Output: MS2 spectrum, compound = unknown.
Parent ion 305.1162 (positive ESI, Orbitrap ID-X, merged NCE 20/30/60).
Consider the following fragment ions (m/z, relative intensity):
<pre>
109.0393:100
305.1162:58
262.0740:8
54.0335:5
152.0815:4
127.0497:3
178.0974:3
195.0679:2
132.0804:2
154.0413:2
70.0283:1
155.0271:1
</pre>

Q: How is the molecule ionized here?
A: [M+H]+
Q: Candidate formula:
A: C15H17ClN4O
Q: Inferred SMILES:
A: Cn1nccc1C(=O)N1CCN(c2ccc(Cl)cc2)CC1
